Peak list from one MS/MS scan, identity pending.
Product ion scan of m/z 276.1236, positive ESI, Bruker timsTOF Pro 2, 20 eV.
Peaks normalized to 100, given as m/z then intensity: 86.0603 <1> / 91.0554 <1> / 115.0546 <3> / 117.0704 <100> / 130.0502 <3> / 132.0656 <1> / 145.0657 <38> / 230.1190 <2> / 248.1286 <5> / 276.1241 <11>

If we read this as [M+H]+, the neutral should be 276.1236 - 1.0073 = 275.1163 Da.
Candidates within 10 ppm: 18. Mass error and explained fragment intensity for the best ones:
C15H17NO4 +2.1 ppm, 99%
C9H18N5O3P +5.8 ppm, 96%
C13H14FN5O -7.0 ppm, 92%
C8H14FN7O3 +7.7 ppm, 98%
C15H18ClN3 -9.5 ppm, 91%
Candidate C15H17NO4 preferred (+2.1 ppm, RDBE 8); candidates such as C8H14FN7O3 achieve the same coverage only with more heteroatom kinds.
Diagnostic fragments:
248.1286 C14H18NO3+, loss of carbon monoxide (CO)
145.0657 C10H9O+, loss of C5H9NO3
130.0502 C5H8NO3+, loss of C10H10O
117.0704 C9H9+, loss of C6H9NO4
115.0546 C9H7+, loss of C6H11NO4
Suggested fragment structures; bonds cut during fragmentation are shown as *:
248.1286 *CN(CC(*)C(=O)O)C(=O)C1(c2ccccc2)CC1
145.0657 *C(=O)C1(c2ccccc2)CC1
130.0502 *N1CCOC(C(=O)O)C1
117.0704 *C1(c2ccccc2)CC1
Best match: 4-(1-phenylcyclopropanecarbonyl)morpholine-2-carboxylic acid (C15H17NO4), SMILES O=C(O)C1CN(C(=O)C2(c3ccccc3)CC2)CCO1
